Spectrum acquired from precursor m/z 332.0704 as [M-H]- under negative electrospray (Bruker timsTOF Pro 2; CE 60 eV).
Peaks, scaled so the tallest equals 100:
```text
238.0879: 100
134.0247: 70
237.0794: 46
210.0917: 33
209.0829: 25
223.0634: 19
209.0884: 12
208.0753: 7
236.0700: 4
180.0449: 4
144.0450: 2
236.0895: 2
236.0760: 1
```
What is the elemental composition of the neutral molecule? C17H16ClNO4
SMILES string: N(C(=O)c1cc(C)c(C)cc1Cl)c1cccc(OCC(=O)O)c1
